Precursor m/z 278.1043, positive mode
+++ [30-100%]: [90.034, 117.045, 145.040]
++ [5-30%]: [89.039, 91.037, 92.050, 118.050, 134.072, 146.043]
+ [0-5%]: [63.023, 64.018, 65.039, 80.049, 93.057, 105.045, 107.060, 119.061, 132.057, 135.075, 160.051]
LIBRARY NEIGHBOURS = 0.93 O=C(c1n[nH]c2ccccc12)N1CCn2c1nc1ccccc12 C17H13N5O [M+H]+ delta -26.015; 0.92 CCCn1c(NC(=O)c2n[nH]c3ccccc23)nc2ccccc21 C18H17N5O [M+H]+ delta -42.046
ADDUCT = [M+H]+
CANDIDATE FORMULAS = C15H11N5O (+2.4 ppm), C13H16N3O2P (-3.6 ppm), C10H17FN3O3P (-7.7 ppm); 24 CHNOPSFCl formulas within 10 ppm
FORMULA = C15H11N5O
FRAGMENTS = 145.040 C8H5N2O+; 134.072 C7H8N3+; 117.045 C7H5N2+
SMILES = O=C(Nc1nc2ccccc2[nH]1)c1n[nH]c2ccccc12
INSTRUMENT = Bruker timsTOF Pro 2
COLLISION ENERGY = 60 eV
CCS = 163.4
